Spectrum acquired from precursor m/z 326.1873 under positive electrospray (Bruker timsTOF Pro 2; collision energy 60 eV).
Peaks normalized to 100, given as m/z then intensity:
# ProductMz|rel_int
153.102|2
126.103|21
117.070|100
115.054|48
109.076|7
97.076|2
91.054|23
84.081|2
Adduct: [M+H]+
Formula: C19H23N3O2
Groups: amide; benzene ring; piperidine
Smiles: C1CC(c2noc(CC)n2)CN(C(=O)C2CCc3ccccc32)C1
